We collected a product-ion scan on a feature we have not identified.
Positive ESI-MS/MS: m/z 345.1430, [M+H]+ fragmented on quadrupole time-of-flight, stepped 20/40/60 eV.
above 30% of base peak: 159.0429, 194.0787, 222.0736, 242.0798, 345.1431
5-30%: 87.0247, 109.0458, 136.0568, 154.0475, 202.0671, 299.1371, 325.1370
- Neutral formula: C16H19F3N2O3
- Anyone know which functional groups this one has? amide, lactam, alcohol, benzene ring, trifluoromethyl
- SMILES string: CC(C)(O)C(=O)NC1CC(=O)N(Cc2ccccc2C(F)(F)F)C1
